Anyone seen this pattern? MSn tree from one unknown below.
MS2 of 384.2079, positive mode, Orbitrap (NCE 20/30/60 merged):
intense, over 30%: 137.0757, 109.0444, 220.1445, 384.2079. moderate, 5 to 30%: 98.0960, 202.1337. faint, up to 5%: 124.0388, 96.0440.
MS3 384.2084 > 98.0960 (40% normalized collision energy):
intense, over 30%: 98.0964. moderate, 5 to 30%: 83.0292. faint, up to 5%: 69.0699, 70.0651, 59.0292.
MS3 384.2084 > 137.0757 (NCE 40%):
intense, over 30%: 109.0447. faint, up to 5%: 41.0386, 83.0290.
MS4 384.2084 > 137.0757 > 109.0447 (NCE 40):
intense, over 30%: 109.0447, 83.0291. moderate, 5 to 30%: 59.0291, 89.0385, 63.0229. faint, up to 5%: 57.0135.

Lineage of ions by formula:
C22H27FN3O2+ -(C16H15FN2O2)-> C6H12N+
C22H27FN3O2+ -(C13H17N3O2)-> C9H10F+ -(C2H4)-> C7H6F+
ADDUCT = [M+H]+
FORMULA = C22H26FN3O2
SMILES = CC(C)(C(=O)N1CCC(CNC(=O)c2ccccn2)CC1)c1ccc(F)cc1
